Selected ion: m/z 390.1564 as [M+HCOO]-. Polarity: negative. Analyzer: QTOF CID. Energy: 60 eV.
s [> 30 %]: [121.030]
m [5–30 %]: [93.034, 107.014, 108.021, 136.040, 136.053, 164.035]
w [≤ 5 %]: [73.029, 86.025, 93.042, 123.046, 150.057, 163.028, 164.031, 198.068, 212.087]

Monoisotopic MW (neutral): 345.1576. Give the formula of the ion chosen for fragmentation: C20H24NO7-. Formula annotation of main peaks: 136.053 C8H8O2-; 121.030 C7H5O2-; 93.034 C6H5O-. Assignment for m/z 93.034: C6H5O-. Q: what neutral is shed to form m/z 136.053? C12H16NO5. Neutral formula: C19H23NO5. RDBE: 9. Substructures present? amide; alcohol; methoxy; benzene ring. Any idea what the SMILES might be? COc1cc(CNC(=O)C(C)(O)CO)ccc1OCc1ccccc1.
